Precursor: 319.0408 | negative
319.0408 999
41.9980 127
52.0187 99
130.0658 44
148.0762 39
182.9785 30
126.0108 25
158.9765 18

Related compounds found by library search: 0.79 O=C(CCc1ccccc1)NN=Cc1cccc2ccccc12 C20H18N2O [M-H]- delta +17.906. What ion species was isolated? [M-H]-. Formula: C16H14Cl2N2O. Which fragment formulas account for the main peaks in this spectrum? 148.0762 C9H10NO-; 130.0658 C9H8N-; 52.0187 C3H2N-; 41.9980 CNO-. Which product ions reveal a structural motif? 41.9980 = cyanate. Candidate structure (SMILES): O=C(CCc1ccccc1)NN=Cc1cccc(Cl)c1Cl. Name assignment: N'-(2,3-dichlorobenzylidene)-3-phenylpropanohydrazide. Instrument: Orbitrap ID-X. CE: NCE 20/30/60 merged.
